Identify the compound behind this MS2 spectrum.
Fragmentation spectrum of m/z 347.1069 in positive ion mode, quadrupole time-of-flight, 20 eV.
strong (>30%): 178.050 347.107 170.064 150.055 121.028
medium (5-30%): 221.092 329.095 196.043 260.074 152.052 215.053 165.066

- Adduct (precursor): [M+H]+
- What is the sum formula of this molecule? C17H18N2O4S
- Structural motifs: amide; benzene ring; morpholine; thiophene
- Inferred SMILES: NC(=O)COc1ccccc1C(=O)N1CCOC(c2ccsc2)C1
- Which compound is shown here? 2-{2-[2-(thiophen-3-yl)morpholine-4-carbonyl]phenoxy}acetamide
